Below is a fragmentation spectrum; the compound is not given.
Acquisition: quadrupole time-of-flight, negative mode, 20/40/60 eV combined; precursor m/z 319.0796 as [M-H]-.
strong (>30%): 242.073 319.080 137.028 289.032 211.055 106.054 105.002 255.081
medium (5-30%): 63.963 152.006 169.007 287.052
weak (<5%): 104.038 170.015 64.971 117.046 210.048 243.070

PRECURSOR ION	C12H19N2O4S2-
FRAGMENTS	289.032 C10H13N2O4S2-; 287.052 C11H15N2O3S2-; 137.028 C4H9O3S-; 105.002 C3H5O2S-; 63.963 O2S-
NEUTRAL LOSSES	CH4O (methanol) to 287.052
FORMULA	C12H20N2O4S2
RDBE	4
GROUPS	methoxy, aniline nitrogen, sulfonamide, benzene ring
SMILES	COC(C)CS(=O)(=O)Nc1ccccc1N=S(C)(C)=O
NAME	N-(2-{[dimethyl(oxo)-lambda6-sulfanylidene]amino}phenyl)-2-methoxypropane-1-sulfonamide
